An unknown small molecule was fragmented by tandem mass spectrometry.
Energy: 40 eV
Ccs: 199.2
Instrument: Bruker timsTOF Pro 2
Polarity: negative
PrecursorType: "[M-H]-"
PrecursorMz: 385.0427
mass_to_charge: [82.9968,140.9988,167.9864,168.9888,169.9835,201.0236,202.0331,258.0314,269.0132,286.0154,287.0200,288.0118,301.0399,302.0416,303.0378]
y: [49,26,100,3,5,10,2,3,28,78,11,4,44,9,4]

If [M-H]- is correct, the neutral compound is 385.0427 + 1.0073 = 386.0500 Da.
For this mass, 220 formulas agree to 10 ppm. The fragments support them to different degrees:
C11H15N8O2PS2 +0.7 ppm, 100%
C14H12F2N4O5S +0.9 ppm, 100%
C13H10F3N6O3P -1.1 ppm, 100%
C14H10ClF3N6O2 -1.6 ppm, 100%
C19H15ClN2O3S +2.0 ppm, 100%
Product-ion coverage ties C19H15ClN2O3S with C11H15N8O2PS2; formula assigned as C19H15ClN2O3S (+2.0 ppm, RDBE 13).
Sub-formulas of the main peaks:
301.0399 C15H10ClN2O3-, loss of C4H4S
286.0154 C14H7ClN2O3-, loss of C5H7S
269.0132 C14H6ClN2O2-, loss of C5H8OS
258.0314 C14H9ClNO2-, loss of C5H5NOS
167.9864 C7H3ClNO2-, loss of C12H11NOS
82.9968 C4H3S-, loss of C15H11ClN2O3
Fragments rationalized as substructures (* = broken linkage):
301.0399 *C(=O)Nc1ccc(C(=O)Nc2cc(Cl)ccc2OC)cc1
286.0154 *Oc1ccc(Cl)cc1NC(=O)c1ccc(NC(*)=O)cc1
269.0132 *C(=O)Nc1ccc(C(=O)Nc2cc(Cl)ccc2*)cc1
258.0314 *c1ccc(C(=O)Nc2cc(Cl)ccc2OC)cc1
Taken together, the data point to O(C)c1ccc(Cl)cc1NC(=O)c1ccc(NC(=O)c2cccs2)cc1 (C19H15ClN2O3S).
